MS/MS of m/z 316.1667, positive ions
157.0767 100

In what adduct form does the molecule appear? [M+H]+. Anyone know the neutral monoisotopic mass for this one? 315.1583. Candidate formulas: C17H21N3O3 (+3.6 ppm), C9H25N5O5S (+5.7 ppm), C14H25N3O3S (-7.1 ppm), C22H21NO (-9.2 ppm), C10H26FN5OS2 (+10.0 ppm); 33 CHNOPSFCl formulas within 10 ppm. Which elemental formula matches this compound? C17H21N3O3. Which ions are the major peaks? 157.0767 C10H9N2+. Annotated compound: methyl 2-{4-[(1-phenyl-1H-pyrazol-4-yl)methyl]morpholin-2-yl}acetate. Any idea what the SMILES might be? COC(=O)CC1CN(Cc2cnn(-c3ccccc3)c2)CCO1. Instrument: Bruker timsTOF Pro 2. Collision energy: 20 eV. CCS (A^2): 181.4.
